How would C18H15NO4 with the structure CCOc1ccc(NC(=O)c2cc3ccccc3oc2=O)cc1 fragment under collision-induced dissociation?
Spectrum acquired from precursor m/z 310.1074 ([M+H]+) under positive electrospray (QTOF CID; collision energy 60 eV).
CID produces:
(101.039; 1.00) (C8H5+),(89.039; 0.75) (C7H5+),(173.024; 0.40) (C10H5O3+),(75.023; 0.31) (C6H3+),(145.029; 0.25) (C9H5O2+),(206.060; 0.06),(236.069; 0.05),(235.063; 0.05) (C15H9NO2+),(108.045; 0.05) (C6H6NO+),(264.066; 0.05) (C16H10NO3+),(129.034; 0.04) (C9H5O+),(74.016; 0.04) (C6H2+)
CCS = 173.1
